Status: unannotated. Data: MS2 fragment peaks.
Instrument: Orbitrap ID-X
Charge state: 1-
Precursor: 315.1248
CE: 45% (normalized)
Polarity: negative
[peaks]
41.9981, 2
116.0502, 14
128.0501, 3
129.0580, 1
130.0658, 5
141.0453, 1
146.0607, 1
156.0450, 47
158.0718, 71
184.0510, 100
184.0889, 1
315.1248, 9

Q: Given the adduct [M-H]-, what is the neutral mass? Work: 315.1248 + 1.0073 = 316.1321 Da.
5 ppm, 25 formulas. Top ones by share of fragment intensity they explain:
C9H14F2N10O +0.2 ppm, 100%
C19H16N4O -1.1 ppm, 100%
C11H18ClFN8 -2.0 ppm, 98%
C16H17FN4O2 -4.7 ppm, 100%
Tied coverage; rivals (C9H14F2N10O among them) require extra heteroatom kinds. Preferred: C19H16N4O, -1.1 ppm, RDBE 14.
Fragment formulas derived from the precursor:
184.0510 C10H6N3O-, loss of C9H9N
158.0718 C9H8N3-, loss of C10H7NO
156.0450 C10H6NO-, loss of C9H9N3
130.0658 C9H8N-, loss of C10H7N3O
116.0502 C8H6N-, loss of C11H9N3O
Bond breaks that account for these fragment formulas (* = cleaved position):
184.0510 *C(=O)Nc1ccc(-c2ccn[nH]2)cc1
158.0718 *Nc1ccc(-c2ccn[nH]2)cc1
156.0450 *C(=O)Cn1ccc2ccccc21
130.0658 *Cn1ccc2ccccc21
The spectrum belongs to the C19H16N4O compound c1cccc2ccn(CC(=O)Nc3ccc(-c4ccn[nH]4)cc3)c12.
